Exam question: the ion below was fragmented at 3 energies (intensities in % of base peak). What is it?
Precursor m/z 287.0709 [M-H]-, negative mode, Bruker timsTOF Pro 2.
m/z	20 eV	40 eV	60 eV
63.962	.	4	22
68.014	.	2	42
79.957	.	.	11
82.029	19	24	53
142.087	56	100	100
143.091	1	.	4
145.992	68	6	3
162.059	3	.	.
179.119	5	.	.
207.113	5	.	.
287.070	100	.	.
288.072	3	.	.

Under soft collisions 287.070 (C11H15N2O5S-) leads; under hard collisions 142.087 (C7H12NO2-) leads.
Question: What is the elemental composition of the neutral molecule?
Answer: C11H16N2O5S
Question: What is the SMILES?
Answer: CC1CCCN(S(=O)(=O)Cc2ccon2)C1C(=O)O
